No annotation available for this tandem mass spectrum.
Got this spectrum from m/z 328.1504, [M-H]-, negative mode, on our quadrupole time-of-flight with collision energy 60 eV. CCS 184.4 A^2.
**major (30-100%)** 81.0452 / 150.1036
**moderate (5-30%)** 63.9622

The [M-H]- assignment implies a neutral mass of 328.1504 + 1.0073 = 329.1577 Da.
The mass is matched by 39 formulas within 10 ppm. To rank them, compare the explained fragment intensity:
C15H24FN3O2S +1.1 ppm, 100%
C13H18F3N7 +0.3 ppm, 93%
C14H23N3O6 -3.1 ppm, 93%
C10H19N9O4 +5.1 ppm, 93%
C15H19N7O2 -7.1 ppm, 93%
Discriminating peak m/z 63.9622: C15H24FN3O2S explains as O2S-; C13H18F3N7 has no candidate.
Looks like C15H24FN3O2S is the answer: fragments fit, +1.1 ppm, RDBE 5.
Main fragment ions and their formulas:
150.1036 C8H12N3-, loss of C7H11FO2S
81.0452 C4H5N2-, loss of C11H18FNO2S
63.9622 O2S-, loss of C15H23FN3
Candidate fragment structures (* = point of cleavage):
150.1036 *N1CCCC(c2ccn[nH]2)C1
81.0452 *C(*)c1ccn[nH]1
Conclusion: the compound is O=S(=O)(CC1CCCC1CF)N1CCCC(c2ccn[nH]2)C1, formula C15H24FN3O2S.
